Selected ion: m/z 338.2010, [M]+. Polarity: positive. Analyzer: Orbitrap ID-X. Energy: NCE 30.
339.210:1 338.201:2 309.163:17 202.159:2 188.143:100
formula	C18H30N2O2S
smiles	CCCN1CCCc2cc(CCNS(=O)(=O)CC(C)C)ccc21
